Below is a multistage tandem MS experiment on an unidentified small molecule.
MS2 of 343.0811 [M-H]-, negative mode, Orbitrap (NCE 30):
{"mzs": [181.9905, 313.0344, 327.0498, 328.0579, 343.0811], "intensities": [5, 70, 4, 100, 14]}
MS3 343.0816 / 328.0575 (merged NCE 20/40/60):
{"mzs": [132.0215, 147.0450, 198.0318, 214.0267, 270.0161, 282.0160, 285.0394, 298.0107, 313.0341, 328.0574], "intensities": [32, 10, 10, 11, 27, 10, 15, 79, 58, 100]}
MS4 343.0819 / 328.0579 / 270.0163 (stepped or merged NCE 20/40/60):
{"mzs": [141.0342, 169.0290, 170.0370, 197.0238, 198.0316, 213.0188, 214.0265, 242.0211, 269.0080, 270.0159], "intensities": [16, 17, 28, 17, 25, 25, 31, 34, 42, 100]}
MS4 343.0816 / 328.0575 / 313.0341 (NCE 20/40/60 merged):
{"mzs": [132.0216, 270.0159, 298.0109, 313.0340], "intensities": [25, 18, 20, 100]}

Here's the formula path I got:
C18H15O7-, minus CH3 gives C17H12O7-, minus C3H6O gives C14H6O6-
C18H15O7-, minus CH3 gives C17H12O7-, minus CH3 gives C16H9O7-
Question: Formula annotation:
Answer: C18H16O7
Question: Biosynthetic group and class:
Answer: Shikimates and Phenylpropanoids; Flavonoids
Question: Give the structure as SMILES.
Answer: O(C)c1ccc(-c2cc(=O)c3c(O)c(OC)c(O)cc3o2)cc1OC
Question: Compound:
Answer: Eupatilin
Question: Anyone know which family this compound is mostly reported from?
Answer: Asteraceae
